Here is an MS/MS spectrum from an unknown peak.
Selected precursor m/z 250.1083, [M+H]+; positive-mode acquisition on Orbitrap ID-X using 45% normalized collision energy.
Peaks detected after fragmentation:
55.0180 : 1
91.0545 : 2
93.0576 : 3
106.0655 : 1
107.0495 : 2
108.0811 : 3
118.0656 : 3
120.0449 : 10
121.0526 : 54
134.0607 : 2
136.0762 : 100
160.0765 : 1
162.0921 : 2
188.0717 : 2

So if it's [M+H]+, the molecule itself is 250.1083 - 1.0073 = 249.1010 Da.
Formula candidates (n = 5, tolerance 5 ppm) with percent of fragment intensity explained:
C14H11N5 -1.7 ppm, 6%
C13H15NO4 +3.7 ppm, 100%
C11H17F2NOS +4.5 ppm, 89%
With C13H15NO4, the peak at m/z 188.0717 becomes C11H10NO2+; with C11H17F2NOS it stays unassigned.
The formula C13H15NO4 best accounts for the observed fragments, at +3.7 ppm and RDBE 7.
Major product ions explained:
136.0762 C8H10NO+, loss of C5H6O3
121.0526 C7H7NO+, loss of C6H9O3
120.0449 C7H6NO+, loss of C6H10O3
118.0656 C8H8N+, loss of C5H8O4
108.0811 C7H10N+, loss of C6H6O4
Taken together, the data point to COc1ccccc1N1CC(C(=O)O)CCC1=O (C13H15NO4).
